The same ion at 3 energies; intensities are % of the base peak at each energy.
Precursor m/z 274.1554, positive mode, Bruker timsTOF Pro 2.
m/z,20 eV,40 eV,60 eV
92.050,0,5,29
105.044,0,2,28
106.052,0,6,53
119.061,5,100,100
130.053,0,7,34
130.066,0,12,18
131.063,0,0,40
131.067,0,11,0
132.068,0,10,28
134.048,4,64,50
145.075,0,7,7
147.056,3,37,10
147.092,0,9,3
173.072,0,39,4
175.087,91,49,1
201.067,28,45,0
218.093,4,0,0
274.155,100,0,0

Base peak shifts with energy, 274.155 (C15H20N3O2+) first, then 119.061 (C7H7N2+) at the top of the ramp.
1. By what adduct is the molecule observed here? [M+H]+
2. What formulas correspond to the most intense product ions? 201.067 C11H9N2O2+, 175.087 C10H11N2O+, 173.072 C10H9N2O+, 147.056 C8H7N2O+, 134.048 C7H6N2O+, 132.068 C8H8N2+, 130.053 C8H6N2+, 119.061 C7H7N2+
3. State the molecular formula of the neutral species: C15H19N3O2
4. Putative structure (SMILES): CC(C)CNC(=O)c1ccc2[nH]c(=O)n(C3CC3)c2c1
